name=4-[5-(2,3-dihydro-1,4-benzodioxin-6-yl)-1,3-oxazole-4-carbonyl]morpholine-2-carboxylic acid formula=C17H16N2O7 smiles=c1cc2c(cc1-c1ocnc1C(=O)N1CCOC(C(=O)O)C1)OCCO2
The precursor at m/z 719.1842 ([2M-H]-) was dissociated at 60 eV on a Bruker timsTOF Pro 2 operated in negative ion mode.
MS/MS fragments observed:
359.0899:100[C17H15N2O7-] 202.0504:10[C11H8NO3-] 130.0515:5[C5H8NO3-] 202.0537:3
